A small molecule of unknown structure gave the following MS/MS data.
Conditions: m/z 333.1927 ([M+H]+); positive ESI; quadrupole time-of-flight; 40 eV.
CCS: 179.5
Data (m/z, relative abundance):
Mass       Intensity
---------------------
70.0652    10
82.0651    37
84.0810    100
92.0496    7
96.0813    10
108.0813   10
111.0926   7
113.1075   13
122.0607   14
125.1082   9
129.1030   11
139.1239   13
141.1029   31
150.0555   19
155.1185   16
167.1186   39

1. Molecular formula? C17H24N4O3
2. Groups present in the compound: amide, lactam, methoxy, tertiary amine, pyridine
3. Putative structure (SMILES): COc1cncc(C(=O)NC2CN(C3CCCN(C)C3=O)C2)c1C
